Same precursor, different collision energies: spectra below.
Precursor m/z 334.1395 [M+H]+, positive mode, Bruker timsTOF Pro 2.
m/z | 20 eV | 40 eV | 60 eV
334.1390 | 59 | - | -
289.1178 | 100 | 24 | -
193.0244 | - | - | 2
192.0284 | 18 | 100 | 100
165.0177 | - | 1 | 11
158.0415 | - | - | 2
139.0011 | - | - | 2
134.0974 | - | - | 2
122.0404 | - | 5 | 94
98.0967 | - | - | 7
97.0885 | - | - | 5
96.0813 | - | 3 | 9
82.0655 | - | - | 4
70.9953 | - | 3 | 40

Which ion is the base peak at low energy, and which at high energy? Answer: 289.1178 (C16H18FN2S+) and 192.0284 (C10H7FNS+), respectively.
Q: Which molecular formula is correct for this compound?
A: C17H20FN3OS
Q: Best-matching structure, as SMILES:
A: c1(-c2ccc(F)cc2)nc(CN2CCCCC2(C)C(N)=O)cs1
